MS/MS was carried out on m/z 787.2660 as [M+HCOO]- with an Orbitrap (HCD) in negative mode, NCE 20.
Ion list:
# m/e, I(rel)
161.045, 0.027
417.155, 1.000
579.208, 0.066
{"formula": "C34H46O18", "class": "Lignans, neolignans and related compounds > Lignan glycosides", "np_class": "Shikimates and Phenylpropanoids > Lignans > Furofuranoid lignans", "name": "Liriodendrin", "smiles": "COc1cc(C2OCC3C(c4cc(OC)c(OC5OC(CO)C(O)C(O)C5O)c(OC)c4)OCC23)cc(OC)c1OC1OC(CO)C(O)C(O)C1O", "reported_from": "Eleutherococcus senticosus, Viscum album, Kalopanax septemlobus and 28 more"}
